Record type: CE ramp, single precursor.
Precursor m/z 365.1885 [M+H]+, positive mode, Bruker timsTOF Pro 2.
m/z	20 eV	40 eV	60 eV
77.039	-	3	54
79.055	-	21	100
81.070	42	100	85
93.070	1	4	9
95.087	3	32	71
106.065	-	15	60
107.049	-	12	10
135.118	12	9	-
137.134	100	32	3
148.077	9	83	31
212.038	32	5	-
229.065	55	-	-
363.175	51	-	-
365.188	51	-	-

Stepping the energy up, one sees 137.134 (C10H17+) lose its lead to 79.055 (C6H7+).
What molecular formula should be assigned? C19H28N2O3S. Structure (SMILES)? O=S(=O)(NC1C2(C)CCC(C2)C1(C)C)c1ccc(C)c(NC(C)=O)c1.
